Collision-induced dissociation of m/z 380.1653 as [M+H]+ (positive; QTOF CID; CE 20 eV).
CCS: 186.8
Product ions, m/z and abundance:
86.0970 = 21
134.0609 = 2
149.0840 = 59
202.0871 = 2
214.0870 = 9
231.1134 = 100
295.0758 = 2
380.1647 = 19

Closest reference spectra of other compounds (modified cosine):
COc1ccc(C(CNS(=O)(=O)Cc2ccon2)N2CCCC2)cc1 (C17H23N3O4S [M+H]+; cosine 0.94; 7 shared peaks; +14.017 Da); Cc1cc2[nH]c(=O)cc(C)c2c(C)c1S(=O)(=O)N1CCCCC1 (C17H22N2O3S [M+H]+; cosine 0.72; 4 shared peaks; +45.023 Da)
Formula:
C18H25N3O4S
Calculated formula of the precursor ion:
C18H26N3O4S+
Annotate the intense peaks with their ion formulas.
149.0840 C9H11NO+, 86.0970 C5H12N+
Inferred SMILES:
COc1ccc(C(CNS(=O)(=O)Cc2ccon2)N2CCCCC2)cc1
